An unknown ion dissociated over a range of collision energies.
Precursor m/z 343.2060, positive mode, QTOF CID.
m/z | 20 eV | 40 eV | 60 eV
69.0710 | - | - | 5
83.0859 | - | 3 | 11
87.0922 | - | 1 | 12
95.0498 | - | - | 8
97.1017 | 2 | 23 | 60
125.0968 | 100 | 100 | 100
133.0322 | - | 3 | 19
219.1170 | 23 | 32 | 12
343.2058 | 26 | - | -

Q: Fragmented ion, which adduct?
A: [M+H]+
Q: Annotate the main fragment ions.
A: 133.0322 C5H9O2S+; 125.0968 C8H13O+; 97.1017 C7H13+; 87.0922 C4H11N2+; 83.0859 C6H11+
Q: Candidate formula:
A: C17H30N2O3S
Q: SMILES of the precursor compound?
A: CC1(C)C(C(=O)N2CCN(C3CCS(=O)(=O)CC3)CC2)C1(C)C
